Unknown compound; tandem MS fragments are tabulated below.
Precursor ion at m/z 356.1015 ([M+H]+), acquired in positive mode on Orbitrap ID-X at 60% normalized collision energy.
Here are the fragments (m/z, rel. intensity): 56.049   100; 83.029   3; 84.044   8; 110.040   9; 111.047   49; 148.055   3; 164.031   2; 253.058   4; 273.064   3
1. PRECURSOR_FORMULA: C16H14F4N3O2+
2. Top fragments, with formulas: 253.058 C12H8F3N2O+, 148.055 C9H7FN+, 111.047 C6H6FN+, 110.040 C6H5FN+, 84.044 C4H6NO+, 56.049 C3H6N+
3. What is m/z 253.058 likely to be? C12H8F3N2O+
4. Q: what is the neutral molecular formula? C16H13F4N3O2
5. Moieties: amide, primary amine, benzene ring, pyridine, trifluoromethyl, aryl fluoride
6. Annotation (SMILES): NC1(C(=O)Nc2ccc(Oc3ccc(C(F)(F)F)cn3)c(F)c2)CC1
